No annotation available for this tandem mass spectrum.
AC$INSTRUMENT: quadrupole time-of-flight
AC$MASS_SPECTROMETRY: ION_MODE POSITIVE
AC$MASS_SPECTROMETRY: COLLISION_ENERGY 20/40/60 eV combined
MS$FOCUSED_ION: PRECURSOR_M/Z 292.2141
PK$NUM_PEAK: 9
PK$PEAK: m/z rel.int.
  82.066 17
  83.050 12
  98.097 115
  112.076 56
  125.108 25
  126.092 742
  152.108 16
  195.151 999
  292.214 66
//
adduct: [M+H]+
neutral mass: 291.2059
precursor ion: C15H26N5O+
fragments: 195.151 C11H19N2O+, 126.092 C7H12NO+, 112.076 C6H10NO+, 98.097 C6H12N+
formula: C15H25N5O
rdbe: 6
groups: amide, secondary amine, piperidine
smiles: CCc1nncn1CCNC(=O)C1CCCNC1C1CC1
name: (2R,3R)-2-cyclopropyl-N-[2-(3-ethyl-4H-1,2,4-triazol-4-yl)ethyl]piperidine-3-carboxamide
